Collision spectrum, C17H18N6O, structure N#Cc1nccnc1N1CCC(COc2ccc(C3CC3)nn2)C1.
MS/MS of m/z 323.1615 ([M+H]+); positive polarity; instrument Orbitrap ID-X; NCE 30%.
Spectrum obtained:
strong (>30%): 133.0506 187.0978
medium (5-30%): 137.0706 159.0665 170.0712 227.1294 323.1623
weak (<5%): 160.0864 191.1179 205.0976
